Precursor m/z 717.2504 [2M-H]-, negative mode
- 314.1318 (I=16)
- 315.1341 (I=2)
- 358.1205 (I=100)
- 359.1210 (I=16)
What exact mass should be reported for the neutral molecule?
359.1281
Suggest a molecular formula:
C18H18FN3O4
Major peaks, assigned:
358.1205 C18H17FN3O4-
Instrument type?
Bruker timsTOF Pro 2
Which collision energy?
40 eV
Collision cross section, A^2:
259.3
